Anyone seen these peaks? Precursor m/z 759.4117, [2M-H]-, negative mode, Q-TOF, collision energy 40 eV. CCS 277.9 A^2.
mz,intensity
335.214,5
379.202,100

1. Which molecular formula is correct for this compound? C23H28N2O3
2. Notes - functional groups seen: carboxylic acid; amide; tertiary amine; benzene ring; piperidine
3. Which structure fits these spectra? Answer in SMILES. CC(C(=O)NCc1ccc(C(=O)O)cc1)N1CCCC(C)(c2ccccc2)C1
